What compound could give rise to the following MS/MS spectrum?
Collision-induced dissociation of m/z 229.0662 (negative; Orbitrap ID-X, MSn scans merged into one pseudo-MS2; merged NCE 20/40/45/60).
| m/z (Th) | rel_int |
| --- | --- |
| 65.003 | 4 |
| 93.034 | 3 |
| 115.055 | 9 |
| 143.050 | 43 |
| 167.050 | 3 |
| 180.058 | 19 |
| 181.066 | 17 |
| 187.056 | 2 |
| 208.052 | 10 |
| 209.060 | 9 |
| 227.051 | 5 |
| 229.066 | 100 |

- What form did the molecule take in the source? [M-H]-
- m/z 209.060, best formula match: C14H9O2-
- Elemental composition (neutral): C14H11FO2
- Output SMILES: Oc1ccc(C=Cc2cc(O)cc(F)c2)cc1
